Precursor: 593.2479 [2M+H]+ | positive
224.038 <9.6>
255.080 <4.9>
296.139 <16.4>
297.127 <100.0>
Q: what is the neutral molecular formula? C14H20N2O3S
State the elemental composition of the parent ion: C28H41N4O6S2+
Structure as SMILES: CC(C)N(C)C(=O)c1ccc(N2CCCS2(=O)=O)cc1
Molecule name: 4-(1,1-dioxo-1lambda6,2-thiazolidin-2-yl)-N-methyl-N-(propan-2-yl)benzamide
Instrument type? Bruker timsTOF Pro 2
Which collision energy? 40 eV
CCS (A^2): 229.8
